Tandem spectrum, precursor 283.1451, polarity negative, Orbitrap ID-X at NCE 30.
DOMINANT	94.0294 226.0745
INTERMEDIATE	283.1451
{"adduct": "[M-H]-", "neutral_mass": "284.1525", "candidate_formulas": "C17H20N2O2 (-0.4 ppm), C8H22FN6O2P (-0.7 ppm), C9H22ClFN6O (-1.4 ppm); 12 CHNOPSFCl formulas within 5 ppm", "formula": "C17H20N2O2", "groups": "amide, benzene ring, pyridine", "smiles": "CC(C)(C)C(NC(=O)c1cccc(=O)[nH]1)c1ccccc1"}
